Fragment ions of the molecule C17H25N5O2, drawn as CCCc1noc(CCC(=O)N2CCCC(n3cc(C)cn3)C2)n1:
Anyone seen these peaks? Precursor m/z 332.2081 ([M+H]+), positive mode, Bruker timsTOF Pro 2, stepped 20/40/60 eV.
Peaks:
332.2083:100[C17H26N5O2+] 250.1552:6[C13H20N3O2+] 167.0819:33[C8H11N2O2+] 166.1344:11[C9H16N3+] 166.0869:5 139.0867:26[C7H11N2O+] 138.0915:6[C8H12NO+] 125.0347:18[C5H5N2O2+] 111.0560:4[C5H7N2O+] 86.0604:7[C4H8NO+] 85.0767:40[C4H9N2+] 84.0810:75[C5H10N+]
CCS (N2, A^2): 173.3
